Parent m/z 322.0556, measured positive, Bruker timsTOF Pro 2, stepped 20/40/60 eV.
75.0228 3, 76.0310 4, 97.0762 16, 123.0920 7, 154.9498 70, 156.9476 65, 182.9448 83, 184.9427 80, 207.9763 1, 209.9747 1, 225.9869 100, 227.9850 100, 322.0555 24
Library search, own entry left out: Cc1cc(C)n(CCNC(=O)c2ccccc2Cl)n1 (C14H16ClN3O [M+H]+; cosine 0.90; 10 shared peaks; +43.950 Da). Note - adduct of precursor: [M+H]+. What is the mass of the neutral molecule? 321.0477. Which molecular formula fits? C14H16BrN3O. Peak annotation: 225.9869 C9H9BrNO+, 182.9448 C7H4BrO+, 154.9498 C6H4Br+, 123.0920 C7H11N2+, 97.0762 C5H9N2+. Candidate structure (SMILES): Cc1cc(C)n(CCNC(=O)c2cccc(Br)c2)n1.
